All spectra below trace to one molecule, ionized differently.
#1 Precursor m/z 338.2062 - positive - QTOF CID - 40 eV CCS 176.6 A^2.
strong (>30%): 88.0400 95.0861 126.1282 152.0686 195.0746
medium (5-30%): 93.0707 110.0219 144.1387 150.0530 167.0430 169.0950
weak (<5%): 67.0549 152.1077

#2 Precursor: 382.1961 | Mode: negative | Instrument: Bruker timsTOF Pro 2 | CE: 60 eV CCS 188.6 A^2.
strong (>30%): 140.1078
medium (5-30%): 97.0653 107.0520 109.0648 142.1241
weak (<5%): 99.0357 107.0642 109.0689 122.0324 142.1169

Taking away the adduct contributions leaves 337.1989 from 338.2062 as [M+H]+; 337.1979 from 382.1961 as [M+HCOO]-.
Molecular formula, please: C15H26F3N3O2. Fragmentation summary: from the [M+HCOO]- precursor, 142.1241 C8H16NO-; 140.1078 C8H14NO-; 109.0648 C7H9O-; 97.0653 C6H9O-. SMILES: C(N1CCC(NC(=O)N(C)CC2CCCCC2O)C1)C(F)(F)F.
